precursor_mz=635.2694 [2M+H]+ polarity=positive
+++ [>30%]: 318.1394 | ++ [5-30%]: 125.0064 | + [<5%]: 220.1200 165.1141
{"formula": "C15H19N5OS", "fragments": "318.1394 C15H20N5OS+; 125.0064 C6H5OS+", "smiles": "Cc1ccc(C(=O)N2CC(N3CCn4c(C)nnc4C3)C2)s1", "instrument": "Bruker timsTOF Pro 2", "collision_energy": "stepped 20/40/60 eV", "ccs": "232.5"}
